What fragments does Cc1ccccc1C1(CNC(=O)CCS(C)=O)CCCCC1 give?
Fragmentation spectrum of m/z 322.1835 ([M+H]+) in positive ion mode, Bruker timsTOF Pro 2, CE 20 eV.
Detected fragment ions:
[72.0442,6][C3H6NO+] [84.0445,2][C4H6NO+] [95.0855,2][C7H11+] [105.0696,8][C8H9+]
[111.0264,8] [119.0497,2][C8H7O+] [166.1234,42][C10H16NO+] [187.1492,3][C14H19+]
[193.0501,33] [258.1859,100][C17H24NO+] [322.1842,5][C18H28NO2S+]
Collision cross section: 177.1
